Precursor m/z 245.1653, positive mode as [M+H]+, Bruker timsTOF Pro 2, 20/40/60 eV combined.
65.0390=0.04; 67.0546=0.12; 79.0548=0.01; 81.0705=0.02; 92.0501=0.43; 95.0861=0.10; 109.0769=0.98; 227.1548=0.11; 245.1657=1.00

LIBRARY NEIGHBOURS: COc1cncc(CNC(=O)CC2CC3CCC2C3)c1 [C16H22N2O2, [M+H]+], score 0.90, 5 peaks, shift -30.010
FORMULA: C15H20N2O
FRAGMENTS: 109.0769 C6H9N2+, 92.0501 C6H6N+, 67.0546 C5H7+
SMILES: Cc1cccnc1NC(=O)CC1CC2CCC1C2
